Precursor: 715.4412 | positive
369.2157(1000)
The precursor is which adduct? [2M+Na]+
Neutral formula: C20H30N2O3
Composition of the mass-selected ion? C40H60N4NaO6+
MS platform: Bruker timsTOF Pro 2
Collision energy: 60 eV
Collision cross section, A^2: 263.6
